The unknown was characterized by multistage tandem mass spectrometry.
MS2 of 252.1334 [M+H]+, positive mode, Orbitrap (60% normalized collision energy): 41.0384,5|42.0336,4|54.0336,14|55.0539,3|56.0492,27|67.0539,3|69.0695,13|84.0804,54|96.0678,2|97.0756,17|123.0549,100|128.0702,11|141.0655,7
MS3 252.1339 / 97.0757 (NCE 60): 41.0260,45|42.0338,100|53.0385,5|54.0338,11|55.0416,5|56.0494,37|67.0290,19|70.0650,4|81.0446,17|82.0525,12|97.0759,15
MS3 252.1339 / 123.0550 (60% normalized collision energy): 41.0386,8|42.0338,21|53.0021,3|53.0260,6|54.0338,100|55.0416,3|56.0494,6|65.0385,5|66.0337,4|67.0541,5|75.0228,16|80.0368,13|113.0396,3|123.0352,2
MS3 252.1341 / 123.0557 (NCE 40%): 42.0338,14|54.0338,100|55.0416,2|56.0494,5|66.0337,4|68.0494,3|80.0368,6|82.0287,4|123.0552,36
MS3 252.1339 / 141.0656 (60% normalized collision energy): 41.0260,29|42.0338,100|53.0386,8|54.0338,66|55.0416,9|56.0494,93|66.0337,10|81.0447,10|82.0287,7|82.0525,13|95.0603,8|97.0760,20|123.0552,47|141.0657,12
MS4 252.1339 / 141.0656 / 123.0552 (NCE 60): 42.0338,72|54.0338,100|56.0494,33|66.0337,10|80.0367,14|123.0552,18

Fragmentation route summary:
C12H18N3O3+, minus C7H9NO3 gives C5H9N2+
C12H18N3O3+, minus C6H11NO2 gives C6H7N2O+
C12H18N3O3+, minus C6H11NO2 gives C6H7N2O+
Question: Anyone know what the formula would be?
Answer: C12H17N3O3
Question: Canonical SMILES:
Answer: Cc1cc(C(=O)N2CCCCC2C(=O)O)n(C)n1
